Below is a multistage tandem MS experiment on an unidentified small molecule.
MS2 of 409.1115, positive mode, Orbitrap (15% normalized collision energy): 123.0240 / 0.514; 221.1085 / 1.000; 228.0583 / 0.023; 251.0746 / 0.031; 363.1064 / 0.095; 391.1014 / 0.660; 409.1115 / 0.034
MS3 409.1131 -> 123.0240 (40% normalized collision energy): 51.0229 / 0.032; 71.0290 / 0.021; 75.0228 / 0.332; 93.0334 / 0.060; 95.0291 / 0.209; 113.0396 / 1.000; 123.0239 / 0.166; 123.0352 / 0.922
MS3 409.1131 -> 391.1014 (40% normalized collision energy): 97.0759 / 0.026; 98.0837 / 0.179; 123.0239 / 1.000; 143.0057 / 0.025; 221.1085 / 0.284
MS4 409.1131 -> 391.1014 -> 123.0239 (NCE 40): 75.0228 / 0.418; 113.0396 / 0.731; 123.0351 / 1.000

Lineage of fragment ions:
C20H20ClF2N2O3+ -(C13H16ClFN2O2)-> C7H4FO+
C20H20ClF2N2O3+ -(H2O)-> C20H18ClF2N2O2+ -(C13H14ClFN2O)-> C7H4FO+
Question: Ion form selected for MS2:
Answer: [M+H]+
Question: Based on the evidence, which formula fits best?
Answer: C20H19ClF2N2O3
Question: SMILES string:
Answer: O=C(c1ccc(F)cc1)N1CCCN(C(=O)C(O)c2ccc(Cl)cc2F)CC1
